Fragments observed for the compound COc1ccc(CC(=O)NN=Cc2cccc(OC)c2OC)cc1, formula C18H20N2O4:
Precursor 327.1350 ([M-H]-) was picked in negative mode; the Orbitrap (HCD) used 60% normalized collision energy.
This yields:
strong (>30%): 132.0321 133.0162
medium (5-30%): 41.9980 106.0419 121.0289 132.0214 147.0558 148.0395
